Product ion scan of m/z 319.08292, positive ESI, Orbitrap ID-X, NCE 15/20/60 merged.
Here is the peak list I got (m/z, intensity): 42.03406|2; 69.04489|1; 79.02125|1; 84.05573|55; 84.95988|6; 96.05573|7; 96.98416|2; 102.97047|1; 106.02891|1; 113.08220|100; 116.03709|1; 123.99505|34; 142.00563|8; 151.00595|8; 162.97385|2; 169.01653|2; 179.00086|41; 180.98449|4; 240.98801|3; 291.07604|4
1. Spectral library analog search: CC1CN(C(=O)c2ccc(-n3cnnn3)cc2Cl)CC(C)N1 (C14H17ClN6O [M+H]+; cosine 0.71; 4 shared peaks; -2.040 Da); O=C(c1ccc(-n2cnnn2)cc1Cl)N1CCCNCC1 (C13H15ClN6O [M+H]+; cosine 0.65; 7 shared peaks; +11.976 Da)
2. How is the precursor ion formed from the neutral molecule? [M+H]+
3. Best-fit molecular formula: C12H11ClN8O
4. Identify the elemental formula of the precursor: C12H12ClN8O+
5. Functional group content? amide, benzene ring, aryl chloride
6. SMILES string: Cn1cnnc1CNC(=O)c1ccc(-n2cnnn2)cc1Cl
